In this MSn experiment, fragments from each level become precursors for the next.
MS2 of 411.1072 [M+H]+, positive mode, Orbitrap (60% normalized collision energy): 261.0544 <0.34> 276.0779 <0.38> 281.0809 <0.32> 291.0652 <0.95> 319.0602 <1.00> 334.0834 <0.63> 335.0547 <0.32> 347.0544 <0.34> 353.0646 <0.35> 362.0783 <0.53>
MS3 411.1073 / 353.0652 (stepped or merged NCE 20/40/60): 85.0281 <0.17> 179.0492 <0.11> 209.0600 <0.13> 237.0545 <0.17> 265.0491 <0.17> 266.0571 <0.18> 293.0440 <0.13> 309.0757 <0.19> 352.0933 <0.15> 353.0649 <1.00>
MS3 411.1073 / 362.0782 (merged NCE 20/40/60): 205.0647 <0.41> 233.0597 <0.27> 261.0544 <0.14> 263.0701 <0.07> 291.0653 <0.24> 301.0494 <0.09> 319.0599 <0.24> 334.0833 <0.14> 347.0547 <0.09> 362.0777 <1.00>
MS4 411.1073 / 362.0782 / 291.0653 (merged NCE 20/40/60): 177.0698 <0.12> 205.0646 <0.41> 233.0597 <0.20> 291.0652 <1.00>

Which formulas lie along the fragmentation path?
C22H19O8+, minus C3H6O gives C19H13O7+
C22H19O8+, minus CH5O2 gives C21H14O6+, minus C3H3O2 gives C18H11O4+
1. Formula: C22H18O8
2. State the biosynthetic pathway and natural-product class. Shikimates and Phenylpropanoids > Lignans
3. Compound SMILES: O1COc2cc3c(O)c4c(c(-c5cc(OC)c(OC)c(OC)c5)c3cc21)C(=O)OC4
4. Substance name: Dehydropodophyllotoxin
5. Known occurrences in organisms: Hernandia ovigera, Hernandia guianensis, Condea verticillata, Sinopodophyllum hexandrum, among others
